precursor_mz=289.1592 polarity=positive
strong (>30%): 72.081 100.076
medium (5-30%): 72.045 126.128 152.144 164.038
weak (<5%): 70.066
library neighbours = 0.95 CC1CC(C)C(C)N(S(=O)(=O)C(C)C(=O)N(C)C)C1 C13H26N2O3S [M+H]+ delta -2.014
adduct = [M+H]+
formula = C13H24N2O3S
fragments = 164.038 C5H10NO3S+; 126.128 C8H16N+; 100.076 C5H10NO+; 72.081 C4H10N+; 72.045 C3H6NO+; 70.066 C4H8N+
diagnostic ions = 70.066 = pyrrolinium (proline/pyrrolidine immonium)
name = 2-{[3-(cyclopropylmethyl)pyrrolidin-1-yl]sulfonyl}-N,N-dimethylpropanamide
smiles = CC(C(=O)N(C)C)S(=O)(=O)N1CCC(CC2CC2)C1
instrument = Bruker timsTOF Pro 2
collision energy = 40 eV
